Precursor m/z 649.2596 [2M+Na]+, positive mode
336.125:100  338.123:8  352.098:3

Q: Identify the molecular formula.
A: C15H23NO4S
Q: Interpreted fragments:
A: 336.125 C15H23NNaO4S+
Q: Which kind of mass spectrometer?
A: Bruker timsTOF Pro 2
Q: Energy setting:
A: 20/40/60 eV combined
Q: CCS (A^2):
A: 261.7
